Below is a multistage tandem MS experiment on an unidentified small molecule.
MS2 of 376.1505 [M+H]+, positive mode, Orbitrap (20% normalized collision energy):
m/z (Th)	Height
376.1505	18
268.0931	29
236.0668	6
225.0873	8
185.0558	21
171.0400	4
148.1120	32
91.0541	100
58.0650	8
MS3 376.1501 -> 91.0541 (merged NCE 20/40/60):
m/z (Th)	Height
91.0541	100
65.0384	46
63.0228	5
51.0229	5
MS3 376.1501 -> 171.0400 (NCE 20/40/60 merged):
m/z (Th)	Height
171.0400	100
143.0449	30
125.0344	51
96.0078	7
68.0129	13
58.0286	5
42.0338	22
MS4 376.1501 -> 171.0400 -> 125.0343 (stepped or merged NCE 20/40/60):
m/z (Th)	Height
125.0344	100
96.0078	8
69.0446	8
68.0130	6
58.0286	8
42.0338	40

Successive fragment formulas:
C18H22N3O6+ -(C11H15N3O6)-> C7H7+
C18H22N3O6+ -(C12H15NO2)-> C6H7N2O4+ -(CH2O2)-> C5H5N2O2+
- Empirical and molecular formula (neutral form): C18H21N3O6
- Structure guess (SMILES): COC(=O)c1nc(C(C)(C)NC(=O)OCc2ccccc2)n(C)c(=O)c1O
